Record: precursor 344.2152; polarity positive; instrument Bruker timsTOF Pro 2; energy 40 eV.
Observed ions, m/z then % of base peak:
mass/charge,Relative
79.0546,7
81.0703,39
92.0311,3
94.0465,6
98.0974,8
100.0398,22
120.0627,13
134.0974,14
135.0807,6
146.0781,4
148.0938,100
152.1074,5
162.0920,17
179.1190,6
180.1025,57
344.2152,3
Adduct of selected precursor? [M+H]+. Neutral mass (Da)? 343.2071. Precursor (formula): C17H28F2N3O2+. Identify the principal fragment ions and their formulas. 180.1025 C10H14NO2+; 148.0938 C7H12F2N+; 135.0807 C9H11O+; 120.0627 C5H8F2N+; 98.0974 C6H12N+; 94.0465 C3H6F2N+; 81.0703 C6H9+; 79.0546 C6H7+. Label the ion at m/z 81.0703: C6H9+. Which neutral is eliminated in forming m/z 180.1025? C7H14F2N2. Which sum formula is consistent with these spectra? C17H27F2N3O2. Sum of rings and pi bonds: 5. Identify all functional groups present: amide, tertiary amine, piperidine. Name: 3-(5-tert-butyl-1,3-oxazol-2-yl)-N-[1-(2,2-difluoroethyl)piperidin-4-yl]propanamide. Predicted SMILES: CC(C)(C)c1cnc(CCC(=O)NC2CCN(CC(F)F)CC2)o1.
